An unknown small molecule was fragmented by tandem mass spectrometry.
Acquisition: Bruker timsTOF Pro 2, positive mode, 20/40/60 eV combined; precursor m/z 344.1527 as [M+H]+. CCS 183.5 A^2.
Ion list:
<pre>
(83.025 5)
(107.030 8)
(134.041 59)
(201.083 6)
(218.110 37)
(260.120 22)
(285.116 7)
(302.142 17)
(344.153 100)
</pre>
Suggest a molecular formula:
C17H18FN5O2
What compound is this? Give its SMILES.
CC(=O)NC1(c2nc(C)no2)CCN(Cc2cc(C#N)ccc2F)C1
